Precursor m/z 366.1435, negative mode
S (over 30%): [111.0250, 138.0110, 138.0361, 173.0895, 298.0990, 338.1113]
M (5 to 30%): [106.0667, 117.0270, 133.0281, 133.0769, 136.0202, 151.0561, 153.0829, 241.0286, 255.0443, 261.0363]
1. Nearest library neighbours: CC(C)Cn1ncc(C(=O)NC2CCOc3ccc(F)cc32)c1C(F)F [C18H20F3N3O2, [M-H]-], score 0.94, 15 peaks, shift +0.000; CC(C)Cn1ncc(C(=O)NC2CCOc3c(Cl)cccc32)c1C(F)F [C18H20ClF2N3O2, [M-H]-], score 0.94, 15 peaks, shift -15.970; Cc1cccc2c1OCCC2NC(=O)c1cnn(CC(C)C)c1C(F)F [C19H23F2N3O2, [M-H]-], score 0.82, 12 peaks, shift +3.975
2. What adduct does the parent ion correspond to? [M-H]-
3. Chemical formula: C18H20F3N3O2
4. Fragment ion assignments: 338.1113 C16H15F3N3O2-; 298.0990 C16H13FN3O2-; 138.0361 C7H5FNO-; 138.0110 C5HFN3O-; 111.0250 C6H4FO-
5. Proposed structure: CC(C)Cn1ncc(C(=O)NC2CCOc3c(F)cccc32)c1C(F)F
6. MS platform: Bruker timsTOF Pro 2
7. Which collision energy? 40 eV
8. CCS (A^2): 198.1
